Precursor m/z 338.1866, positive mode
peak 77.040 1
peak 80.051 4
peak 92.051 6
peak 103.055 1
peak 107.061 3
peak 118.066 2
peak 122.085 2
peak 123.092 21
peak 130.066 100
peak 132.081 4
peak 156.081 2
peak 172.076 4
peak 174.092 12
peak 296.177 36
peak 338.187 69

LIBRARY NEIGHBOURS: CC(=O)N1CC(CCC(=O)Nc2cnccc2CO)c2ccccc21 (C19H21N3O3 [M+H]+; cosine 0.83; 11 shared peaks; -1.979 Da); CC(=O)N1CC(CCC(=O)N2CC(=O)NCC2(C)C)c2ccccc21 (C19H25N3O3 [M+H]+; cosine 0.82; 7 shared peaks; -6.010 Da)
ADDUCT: [M+H]+
CANDIDATE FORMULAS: C20H23N3O2 (+0.9 ppm), C15H26F3N3S (-1.9 ppm), C14H28ClN3O4 (+7.4 ppm), C13H28N3O5P (+7.9 ppm), C17H27N3O2S (-9.1 ppm); 30 CHNOPSFCl formulas within 10 ppm
FORMULA: C20H23N3O2
SMILES: CC(=O)N1CC(CCC(=O)N(C)Cc2ccncc2)c2ccccc21
INSTRUMENT: Bruker timsTOF Pro 2
COLLISION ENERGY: 20/40/60 eV combined
CCS: 172.5
